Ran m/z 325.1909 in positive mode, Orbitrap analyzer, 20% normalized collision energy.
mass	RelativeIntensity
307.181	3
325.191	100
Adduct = [M+H]+
Neutral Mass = 324.1838
Formula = C20H24N2O2
Class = Alkaloids and derivatives / Cinchona alkaloids
Groups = alcohol, methoxy, tertiary amine, benzene ring, pyridine, piperidine
Smiles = C=CC1CN2CCC1CC2C(O)c1ccnc2ccc(OC)cc12
Reported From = Cinchona calisaya, Cinchona pubescens, Cinchona officinalis, Ciliosemina pedunculata and others
